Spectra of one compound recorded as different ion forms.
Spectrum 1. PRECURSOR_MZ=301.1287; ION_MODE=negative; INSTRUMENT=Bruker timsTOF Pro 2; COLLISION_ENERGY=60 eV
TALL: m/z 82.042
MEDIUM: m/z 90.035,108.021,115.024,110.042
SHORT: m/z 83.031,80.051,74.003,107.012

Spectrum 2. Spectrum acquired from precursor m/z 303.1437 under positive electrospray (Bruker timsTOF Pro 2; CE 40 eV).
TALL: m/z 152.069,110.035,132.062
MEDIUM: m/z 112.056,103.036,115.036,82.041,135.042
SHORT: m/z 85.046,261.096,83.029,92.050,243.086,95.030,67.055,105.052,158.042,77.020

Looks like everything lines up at 302.1360 from 301.1287 as [M-H]-, 302.1364 from 303.1437 as [M+H]+ neutral.
{"formula": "C13H17F3N4O", "fragments": "from the [M-H]- precursor, 108.021 C4H2N3O-, 90.035 C6H4N-", "smiles": "CC(C)n1nccc1NC(=O)N1CC2CC2(C(F)(F)F)C1"}
